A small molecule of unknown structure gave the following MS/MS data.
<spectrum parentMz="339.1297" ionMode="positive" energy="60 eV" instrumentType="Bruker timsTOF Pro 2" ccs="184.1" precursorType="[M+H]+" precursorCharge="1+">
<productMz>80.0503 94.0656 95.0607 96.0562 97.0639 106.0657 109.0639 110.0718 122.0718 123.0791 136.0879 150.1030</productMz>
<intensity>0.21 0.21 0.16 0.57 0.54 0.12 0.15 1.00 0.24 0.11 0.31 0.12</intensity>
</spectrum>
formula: C15H19FN4O2S
smiles: O=S(=O)(Nc1cc(C2CCCCCC2)[nH]n1)c1cncc(F)c1
name: N-(5-cycloheptyl-1H-pyrazol-3-yl)-5-fluoropyridine-3-sulfonamide
